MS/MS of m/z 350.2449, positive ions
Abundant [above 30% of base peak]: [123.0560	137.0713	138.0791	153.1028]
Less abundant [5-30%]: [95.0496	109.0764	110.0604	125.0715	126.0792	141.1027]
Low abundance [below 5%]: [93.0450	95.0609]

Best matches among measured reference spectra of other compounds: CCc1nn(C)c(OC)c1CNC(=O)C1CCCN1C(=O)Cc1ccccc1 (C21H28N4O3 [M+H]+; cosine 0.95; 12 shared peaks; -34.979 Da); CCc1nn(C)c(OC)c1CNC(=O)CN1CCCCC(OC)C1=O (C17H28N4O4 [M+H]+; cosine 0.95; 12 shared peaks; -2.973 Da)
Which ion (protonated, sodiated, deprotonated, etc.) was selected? [M+H]+
Candidate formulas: C17H36NO4P (-1.6 ppm), C19H31N3O3 (+3.1 ppm), C17H28FN7 (-4.0 ppm), C13H32N7O2P (+6.1 ppm), C12H28FN9O2 (+7.5 ppm); 16 CHNOPSFCl formulas within 10 ppm
Proposed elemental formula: C19H31N3O3
Major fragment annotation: 153.1028 C8H13N2O+, 141.1027 C7H13N2O+, 138.0791 C7H10N2O+, 137.0713 C7H9N2O+, 126.0792 C6H10N2O+, 125.0715 C6H9N2O+, 123.0560 C6H7N2O+, 109.0764 C6H9N2+
Calculate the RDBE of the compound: 6
Candidate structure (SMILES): C1CCCCC1C1(O)CC(C(=O)NCc2c(CC)nn(C)c2OC)C1
MS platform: Bruker timsTOF Pro 2
CE: 60 eV
Collision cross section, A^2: 191.7
